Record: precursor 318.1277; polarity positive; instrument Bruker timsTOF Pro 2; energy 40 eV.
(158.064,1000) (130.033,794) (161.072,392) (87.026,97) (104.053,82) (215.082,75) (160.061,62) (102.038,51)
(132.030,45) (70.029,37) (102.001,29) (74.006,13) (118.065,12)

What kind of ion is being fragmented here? [M+H]+. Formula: C16H19N3O2S. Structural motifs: amide, thioether, benzene ring, pyrimidine. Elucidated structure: Cc1cccc2c(=O)n(CCC(=O)N3CCSCC3)cnc12.
